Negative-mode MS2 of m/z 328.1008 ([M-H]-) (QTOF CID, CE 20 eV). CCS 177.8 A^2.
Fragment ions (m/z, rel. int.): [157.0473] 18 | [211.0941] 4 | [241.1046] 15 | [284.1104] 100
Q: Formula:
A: C15H17F2NO5
Q: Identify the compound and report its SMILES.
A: O=C(O)CC(=O)NC1(c2ccc(OC(F)F)cc2)CCOCC1
Q: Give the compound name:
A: 2-({4-[4-(difluoromethoxy)phenyl]oxan-4-yl}carbamoyl)acetic acid
